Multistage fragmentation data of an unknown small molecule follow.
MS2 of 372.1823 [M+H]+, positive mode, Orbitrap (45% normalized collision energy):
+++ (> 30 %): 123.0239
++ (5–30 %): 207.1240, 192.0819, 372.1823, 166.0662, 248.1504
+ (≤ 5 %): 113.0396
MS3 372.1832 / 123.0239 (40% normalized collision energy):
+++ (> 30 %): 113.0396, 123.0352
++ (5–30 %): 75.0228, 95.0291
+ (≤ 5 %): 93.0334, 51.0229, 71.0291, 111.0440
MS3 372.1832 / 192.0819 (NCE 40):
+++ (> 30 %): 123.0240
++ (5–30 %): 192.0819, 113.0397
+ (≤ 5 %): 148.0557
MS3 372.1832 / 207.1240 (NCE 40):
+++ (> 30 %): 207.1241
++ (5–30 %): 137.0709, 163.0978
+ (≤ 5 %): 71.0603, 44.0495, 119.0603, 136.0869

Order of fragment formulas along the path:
C19H23FN5O2+, minus C12H19N5O gives C7H4FO+
C19H23FN5O2+, minus C8H12N4O gives C11H11FNO+
C19H23FN5O2+, minus C9H8FNO gives C10H15N4O+
Q: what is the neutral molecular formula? C19H22FN5O2
Structure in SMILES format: C1CN(c2cc(N3CCN(C(=O)c4cccc(F)c4)CC3)ncn2)CCO1
